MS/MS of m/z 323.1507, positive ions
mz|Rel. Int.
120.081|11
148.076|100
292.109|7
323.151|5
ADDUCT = [M+H]+
FORMULA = C18H18N4O2
FRAGMENTS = 292.109 C17H14N3O2+, 148.076 C9H10NO+, 120.081 C8H10N+
GROUPS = amide; benzene ring
SMILES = CNC(=O)c1ccc(CN(C)c2nc(-c3ccccc3)no2)cc1
NAME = N-methyl-4-{[methyl(3-phenyl-1,2,4-oxadiazol-5-yl)amino]methyl}benzamide
INSTRUMENT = Bruker timsTOF Pro 2
COLLISION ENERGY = 20 eV
CCS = 173.9
